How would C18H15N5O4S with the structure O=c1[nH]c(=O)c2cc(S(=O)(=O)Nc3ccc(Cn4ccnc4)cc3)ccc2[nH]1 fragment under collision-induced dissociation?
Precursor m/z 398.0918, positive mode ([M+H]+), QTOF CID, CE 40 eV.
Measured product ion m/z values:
|m/z|Abundance|annotation|
|:---|:---|:---|
|69.0455|124|C3H5N2+|
|106.0657|1000|C7H8N+|
|134.0244|53||
|161.0350|846|C8H5N2O2+|
|177.0302|477||
|224.9965|909|C8H5N2O4S+|
|330.0553|433|C15H12N3O4S+|
Ion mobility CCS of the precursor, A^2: 187.6
